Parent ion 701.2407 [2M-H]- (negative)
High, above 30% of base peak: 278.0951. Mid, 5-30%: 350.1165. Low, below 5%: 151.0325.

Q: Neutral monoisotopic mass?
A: 351.1237
Q: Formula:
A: C18H22ClNO4
Q: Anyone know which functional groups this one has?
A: carboxylic acid; amide; benzene ring; aryl chloride
Q: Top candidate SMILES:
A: C1CC(N(CCC(=O)O)C(=O)C2CC2c2cccc(Cl)c2)CCO1
Q: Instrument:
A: Bruker timsTOF Pro 2
Q: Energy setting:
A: 60 eV
Q: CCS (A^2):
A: 266.4
